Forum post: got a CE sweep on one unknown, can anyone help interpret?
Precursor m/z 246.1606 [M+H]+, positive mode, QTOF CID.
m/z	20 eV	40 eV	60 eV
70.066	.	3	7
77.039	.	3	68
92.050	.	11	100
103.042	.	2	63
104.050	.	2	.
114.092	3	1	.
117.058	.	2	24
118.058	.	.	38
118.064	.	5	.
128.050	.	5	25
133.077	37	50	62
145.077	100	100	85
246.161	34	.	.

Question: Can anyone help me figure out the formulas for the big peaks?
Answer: 145.077 C9H9N2+, 133.077 C8H9N2+, 128.050 C9H6N+, 77.039 C6H5+
Question: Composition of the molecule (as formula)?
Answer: C14H19N3O
Question: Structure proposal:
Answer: Cn1c(CNC2CCOCC2)nc2ccccc21
